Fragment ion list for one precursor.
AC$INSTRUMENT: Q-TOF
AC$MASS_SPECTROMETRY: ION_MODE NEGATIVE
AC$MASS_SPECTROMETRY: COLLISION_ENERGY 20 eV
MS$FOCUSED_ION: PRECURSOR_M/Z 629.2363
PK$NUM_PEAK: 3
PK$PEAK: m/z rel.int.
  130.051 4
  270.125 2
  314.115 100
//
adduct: [2M-H]-
formula: C16H17N3O4
name: 4-{2-[4-(1H-pyrazol-1-yl)phenyl]acetyl}morpholine-3-carboxylic acid
smiles: O=C(O)C1COCCN1C(=O)Cc1ccc(-n2cccn2)cc1
